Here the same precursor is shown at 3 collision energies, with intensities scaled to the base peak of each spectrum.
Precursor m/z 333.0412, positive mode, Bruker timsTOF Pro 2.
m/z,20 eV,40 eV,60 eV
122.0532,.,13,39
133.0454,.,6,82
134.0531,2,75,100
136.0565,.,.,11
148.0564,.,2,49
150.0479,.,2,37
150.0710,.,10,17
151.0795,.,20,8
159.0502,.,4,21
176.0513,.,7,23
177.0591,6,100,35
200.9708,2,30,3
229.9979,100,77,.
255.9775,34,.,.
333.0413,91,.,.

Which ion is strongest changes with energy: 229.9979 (C9H10BrFN+) at the low end, 134.0531 (C9H7F+) at the high end.
{"adduct": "[M+H]+", "fragments": "255.9775 C10H8BrFNO+; 229.9979 C9H10BrFN+; 200.9708 C8H7BrF+; 177.0591 C10H8FNO+; 176.0513 C10H7FNO+; 151.0795 C9H10FN+; 150.0710 C9H9FN+; 134.0531 C9H7F+", "formula": "C13H15BrF2N2O", "smiles": "O=C(NCCCF)N1CCc2c(Br)ccc(F)c2C1"}
